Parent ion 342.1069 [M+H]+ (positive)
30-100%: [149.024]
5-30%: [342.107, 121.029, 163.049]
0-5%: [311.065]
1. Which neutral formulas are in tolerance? C12H24ClN3O2S2 (-0.7 ppm), C12H15F4N3O4 (-0.7 ppm), C15H14F3N3O3 (+2.6 ppm), C14H19ClF3NO3 (-2.7 ppm), C9H19ClF3N3O5 (+9.1 ppm); 81 CHNOPSFCl formulas within 10 ppm
2. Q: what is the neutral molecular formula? C15H14F3N3O3
3. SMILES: n1ccn(CC(F)(F)F)c1CN(C)C(=O)c1ccc2c(c1)OCO2
4. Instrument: Bruker timsTOF Pro 2
5. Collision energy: stepped 20/40/60 eV
6. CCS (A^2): 173.8
